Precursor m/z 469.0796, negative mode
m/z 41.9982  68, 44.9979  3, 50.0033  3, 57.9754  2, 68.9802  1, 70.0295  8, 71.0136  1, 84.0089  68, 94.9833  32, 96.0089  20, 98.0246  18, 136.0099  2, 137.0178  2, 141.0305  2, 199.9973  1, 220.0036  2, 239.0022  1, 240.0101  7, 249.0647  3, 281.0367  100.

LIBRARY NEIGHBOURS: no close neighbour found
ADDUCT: [M+HCOO]-
FORMULA: C18H15F3N4O3S
PRECURSOR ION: C19H16F3N4O5S-
DIAGNOSTIC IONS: 41.9982 = cyanate
GROUPS: amide, carbamate, benzene ring, thiophene, pyrazole, trifluoromethyl
SMILES: Cc1nn(-c2cccc(C(F)(F)F)c2)c2sc(C(=O)NCC3CNC(=O)O3)cc12
INSTRUMENT: Orbitrap ID-X
COLLISION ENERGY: 60% (normalized)
